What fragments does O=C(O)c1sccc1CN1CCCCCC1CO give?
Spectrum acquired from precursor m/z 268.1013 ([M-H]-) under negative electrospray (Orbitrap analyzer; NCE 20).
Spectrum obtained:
81.0707 : 0.093 C6H9-; 111.0150 : 0.075 C5H5NS-; 112.0225 : 0.097 C5H6NS-; 194.1012 : 0.204 C11H16NS-; 206.1011 : 0.239 C12H16NS-; 224.1117 : 1.000 C12H18NOS-; 268.1007 : 0.113 C13H18NO3S-
